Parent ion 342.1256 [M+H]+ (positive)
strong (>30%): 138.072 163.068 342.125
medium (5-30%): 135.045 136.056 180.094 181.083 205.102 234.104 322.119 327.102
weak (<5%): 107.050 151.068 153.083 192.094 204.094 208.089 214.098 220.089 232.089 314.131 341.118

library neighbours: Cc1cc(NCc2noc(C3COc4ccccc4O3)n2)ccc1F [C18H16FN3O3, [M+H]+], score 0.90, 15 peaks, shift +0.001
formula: C18H16FN3O3
smiles: Cc1cc(F)cc(NCc2noc(C3COc4ccccc4O3)n2)c1
instrument: Bruker timsTOF Pro 2
collision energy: 20 eV
ccs: 179.6
